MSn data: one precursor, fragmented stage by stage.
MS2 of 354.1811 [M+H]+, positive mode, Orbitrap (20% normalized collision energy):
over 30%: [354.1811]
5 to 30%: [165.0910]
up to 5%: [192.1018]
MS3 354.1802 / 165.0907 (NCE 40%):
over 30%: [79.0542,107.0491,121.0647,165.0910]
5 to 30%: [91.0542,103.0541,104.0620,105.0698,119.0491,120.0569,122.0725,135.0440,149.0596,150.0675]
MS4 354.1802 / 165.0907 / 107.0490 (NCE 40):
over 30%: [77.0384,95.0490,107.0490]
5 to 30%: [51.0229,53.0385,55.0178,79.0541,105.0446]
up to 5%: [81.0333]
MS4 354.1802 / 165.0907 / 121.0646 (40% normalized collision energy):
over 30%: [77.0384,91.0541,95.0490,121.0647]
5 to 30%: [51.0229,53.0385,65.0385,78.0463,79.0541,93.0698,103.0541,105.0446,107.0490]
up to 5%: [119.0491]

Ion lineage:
C20H24N3O3+, minus C10H11N3O gives C10H13O2+, minus C3H6O gives C7H7O+
C20H24N3O3+, minus C10H11N3O gives C10H13O2+, minus C2H4O gives C8H9O+
So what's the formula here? C20H23N3O3
What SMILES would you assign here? COc1cc2c(cc1OC)CN(C(=O)c1cc3c(nn1)CCCC3)CC2
